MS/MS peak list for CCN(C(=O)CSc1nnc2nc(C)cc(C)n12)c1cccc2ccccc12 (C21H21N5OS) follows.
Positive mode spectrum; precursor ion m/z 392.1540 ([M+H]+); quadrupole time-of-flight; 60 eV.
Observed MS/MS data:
INTENSE [over 30%]: [107.0606 129.0702 141.0705]
MODERATE [5 to 30%]: [115.0546 123.0794 128.0624 149.0826 154.0655 156.0813 166.0438 179.0392 182.0604]
